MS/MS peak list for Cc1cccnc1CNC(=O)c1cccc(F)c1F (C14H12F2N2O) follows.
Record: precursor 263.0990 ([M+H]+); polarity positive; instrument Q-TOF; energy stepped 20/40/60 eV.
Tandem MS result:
       m/e   Relative annotation
   77.0389         17      C6H5+
   78.0341          3     C5H4N+
   79.0547         15
  106.0655        100     C7H8N+
  113.0202         58    C6H3F2+
  141.0152         76   C7H3F2O+
  245.0889         29 C14H11F2N2+
  263.0996         87 C14H13F2N2O+
CCS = 155.4
